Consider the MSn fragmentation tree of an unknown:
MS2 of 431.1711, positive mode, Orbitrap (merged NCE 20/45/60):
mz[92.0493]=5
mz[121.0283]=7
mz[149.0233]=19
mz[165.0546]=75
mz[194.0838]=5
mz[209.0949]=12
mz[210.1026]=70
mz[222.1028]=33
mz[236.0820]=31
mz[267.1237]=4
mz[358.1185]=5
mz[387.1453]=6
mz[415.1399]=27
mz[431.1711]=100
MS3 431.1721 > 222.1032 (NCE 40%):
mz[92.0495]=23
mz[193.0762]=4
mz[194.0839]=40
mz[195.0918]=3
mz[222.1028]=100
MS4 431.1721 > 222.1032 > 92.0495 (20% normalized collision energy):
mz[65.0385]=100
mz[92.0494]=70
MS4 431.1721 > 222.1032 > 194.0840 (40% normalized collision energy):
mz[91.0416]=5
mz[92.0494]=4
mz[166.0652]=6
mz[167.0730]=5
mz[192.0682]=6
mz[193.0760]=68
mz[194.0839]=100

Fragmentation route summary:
C24H23N4O4+ -(C10H11NO4)-> C14H12N3+ -(C8H6N2)-> C6H6N+
C24H23N4O4+ -(C10H11NO4)-> C14H12N3+ -(CH2N)-> C13H10N2+
ADDUCT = [M+H]+
FORMULA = C24H22N4O4
SMILES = COc1ccc(C(=O)NCC(=O)Nc2ccc(-n3cnc4ccccc43)cc2)cc1OC
